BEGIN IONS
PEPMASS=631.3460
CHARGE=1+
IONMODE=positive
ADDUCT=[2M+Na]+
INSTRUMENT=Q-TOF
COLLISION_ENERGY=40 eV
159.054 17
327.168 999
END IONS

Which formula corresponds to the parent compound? C17H24N2O3
Groups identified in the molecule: ester, amide, pyridine
Structure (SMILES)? CCOC(=O)CC1(N(C)C(=O)c2ccccn2)CCCCC1
